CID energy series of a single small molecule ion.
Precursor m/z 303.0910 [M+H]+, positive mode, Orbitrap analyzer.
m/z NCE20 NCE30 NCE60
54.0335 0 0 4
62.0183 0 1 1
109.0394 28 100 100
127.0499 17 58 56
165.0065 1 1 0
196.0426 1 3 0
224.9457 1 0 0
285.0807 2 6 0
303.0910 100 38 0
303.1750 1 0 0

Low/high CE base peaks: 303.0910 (C14H15N4O2S+) / 109.0394 (C5H5N2O+).
- Assigned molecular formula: C14H14N4O2S
- Connectivity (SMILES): COc1ccc(C)c2sc(NC(=O)c3ccn(C)n3)nc12
